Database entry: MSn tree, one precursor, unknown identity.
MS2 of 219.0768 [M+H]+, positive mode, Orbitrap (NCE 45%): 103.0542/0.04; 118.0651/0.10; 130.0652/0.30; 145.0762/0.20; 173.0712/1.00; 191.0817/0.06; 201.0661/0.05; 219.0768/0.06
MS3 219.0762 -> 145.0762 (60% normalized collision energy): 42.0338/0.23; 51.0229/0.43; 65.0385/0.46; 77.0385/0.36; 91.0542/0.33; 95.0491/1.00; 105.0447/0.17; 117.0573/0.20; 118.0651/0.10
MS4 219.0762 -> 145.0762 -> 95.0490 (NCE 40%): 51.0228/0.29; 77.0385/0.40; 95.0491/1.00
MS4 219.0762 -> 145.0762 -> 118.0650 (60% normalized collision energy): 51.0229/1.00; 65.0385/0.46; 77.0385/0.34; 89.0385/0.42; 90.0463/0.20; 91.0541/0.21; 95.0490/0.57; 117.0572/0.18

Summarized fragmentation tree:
C11H11N2O3+ -(C2H2O3)-> C9H9N2+ -(CHN)-> C8H8N+
Write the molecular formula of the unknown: C11H10N2O3. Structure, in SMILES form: Cc1c[nH]c(=O)n1-c1cccc(C(=O)O)c1.
